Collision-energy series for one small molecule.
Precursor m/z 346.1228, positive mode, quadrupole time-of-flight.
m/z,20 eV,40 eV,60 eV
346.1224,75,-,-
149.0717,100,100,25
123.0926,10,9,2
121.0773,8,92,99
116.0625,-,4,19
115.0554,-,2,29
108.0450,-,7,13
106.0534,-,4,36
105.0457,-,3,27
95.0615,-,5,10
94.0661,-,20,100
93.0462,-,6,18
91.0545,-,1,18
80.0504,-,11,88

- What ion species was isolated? [M+H]+
- Top-ranked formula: C17H19N3O3S
- Propose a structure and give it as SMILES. Cn1cc(C(=O)NCC2CS(=O)(=O)c3ccccc32)c(C2CC2)n1
